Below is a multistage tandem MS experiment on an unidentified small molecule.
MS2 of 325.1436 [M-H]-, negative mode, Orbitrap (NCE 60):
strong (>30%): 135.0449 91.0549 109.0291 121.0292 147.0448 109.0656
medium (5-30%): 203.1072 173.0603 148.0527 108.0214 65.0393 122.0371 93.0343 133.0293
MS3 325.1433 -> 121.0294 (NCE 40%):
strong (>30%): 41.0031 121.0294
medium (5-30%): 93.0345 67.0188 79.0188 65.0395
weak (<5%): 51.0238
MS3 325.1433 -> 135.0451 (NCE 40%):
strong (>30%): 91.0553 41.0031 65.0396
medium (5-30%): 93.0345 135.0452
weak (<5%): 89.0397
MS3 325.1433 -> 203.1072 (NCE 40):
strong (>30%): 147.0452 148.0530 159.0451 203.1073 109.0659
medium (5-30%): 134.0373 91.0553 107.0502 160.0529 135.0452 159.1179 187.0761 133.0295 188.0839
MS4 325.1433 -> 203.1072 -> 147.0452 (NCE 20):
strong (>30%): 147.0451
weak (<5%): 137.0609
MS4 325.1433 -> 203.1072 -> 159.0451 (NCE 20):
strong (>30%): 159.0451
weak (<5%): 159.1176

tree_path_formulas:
C20H21O4- -(C13H16O2)-> C7H5O2-
C20H21O4- -(C12H14O2)-> C8H7O2-
C20H21O4- -(C7H6O2)-> C13H15O2- -(C4H8)-> C9H7O2-
C20H21O4- -(C7H6O2)-> C13H15O2- -(C3H8)-> C10H7O2-
What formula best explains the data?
C20H22O4
Report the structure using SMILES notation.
CC(C)=CCc1c(O)ccc2c1OCC(c1ccc(O)cc1O)C2
Putative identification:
Preglabridin
